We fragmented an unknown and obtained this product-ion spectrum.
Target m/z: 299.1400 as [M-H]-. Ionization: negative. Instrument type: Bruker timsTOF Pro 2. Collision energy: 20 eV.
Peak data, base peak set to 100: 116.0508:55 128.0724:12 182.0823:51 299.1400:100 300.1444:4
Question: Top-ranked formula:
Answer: C17H20N2O3
Question: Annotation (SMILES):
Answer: O=C(CCn1ccc2ccccc21)NC1CCC(C(=O)O)C1
